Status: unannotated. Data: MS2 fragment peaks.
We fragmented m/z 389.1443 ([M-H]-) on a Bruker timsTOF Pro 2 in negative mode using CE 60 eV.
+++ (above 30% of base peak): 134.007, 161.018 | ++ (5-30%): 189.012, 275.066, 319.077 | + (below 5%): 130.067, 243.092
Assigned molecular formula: C22H22N4OS
Give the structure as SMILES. CN(Cc1ccc2nc(NC(=O)c3cn(C)c4ccccc34)sc2c1)C1CC1
